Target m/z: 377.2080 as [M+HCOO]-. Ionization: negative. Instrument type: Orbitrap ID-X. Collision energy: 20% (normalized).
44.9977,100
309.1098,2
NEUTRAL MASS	332.2100
FORMULA	C19H28N2O3
SMILES	COc1cc(CNC(=O)NC2CCCC23CCOCC3)ccc1C
